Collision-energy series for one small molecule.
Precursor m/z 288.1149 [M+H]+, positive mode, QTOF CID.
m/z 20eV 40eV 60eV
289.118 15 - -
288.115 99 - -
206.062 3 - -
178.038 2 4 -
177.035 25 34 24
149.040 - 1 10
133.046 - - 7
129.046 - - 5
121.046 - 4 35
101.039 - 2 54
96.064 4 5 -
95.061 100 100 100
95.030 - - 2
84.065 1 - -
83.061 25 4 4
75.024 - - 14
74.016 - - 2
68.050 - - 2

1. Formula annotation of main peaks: 177.035 C10H6FO2+; 149.040 C9H6FO+; 121.046 C8H6F+; 83.061 C4H7N2+
2. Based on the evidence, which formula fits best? C15H14FN3O2
3. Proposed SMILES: Cc1c(C(=O)NCc2cnn(C)c2)oc2c(F)cccc12
